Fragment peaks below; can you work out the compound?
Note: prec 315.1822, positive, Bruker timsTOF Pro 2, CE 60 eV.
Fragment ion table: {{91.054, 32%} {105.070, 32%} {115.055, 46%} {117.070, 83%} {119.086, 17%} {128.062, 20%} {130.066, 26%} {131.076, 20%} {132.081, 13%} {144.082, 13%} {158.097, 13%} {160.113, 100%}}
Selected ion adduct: [M+H]+
Give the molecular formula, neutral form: C17H22N4O2
Which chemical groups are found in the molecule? amide, tertiary amine, benzene ring
Name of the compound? N-[1-(3-methyl-1,2,4-oxadiazol-5-yl)ethyl]-2-(1,2,3,4-tetrahydroisoquinolin-2-yl)propanamide
Molecular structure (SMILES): Cc1noc(C(C)NC(=O)C(C)N2CCc3ccccc3C2)n1
